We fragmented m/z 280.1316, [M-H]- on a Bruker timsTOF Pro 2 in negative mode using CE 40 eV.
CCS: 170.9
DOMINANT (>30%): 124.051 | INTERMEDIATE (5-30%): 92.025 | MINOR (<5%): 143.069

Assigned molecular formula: C13H19N3O4. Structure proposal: COc1ccnc(NCC(C(=O)O)C2CCOCC2)n1.
